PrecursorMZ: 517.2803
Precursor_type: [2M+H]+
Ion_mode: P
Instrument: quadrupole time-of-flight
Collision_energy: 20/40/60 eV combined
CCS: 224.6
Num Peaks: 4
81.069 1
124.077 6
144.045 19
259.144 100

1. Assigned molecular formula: C15H18N2O2
2. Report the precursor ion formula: C30H37N4O4+
3. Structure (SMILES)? CC1(C)C(O)CCN1C(=O)c1cc2ccccn2c1
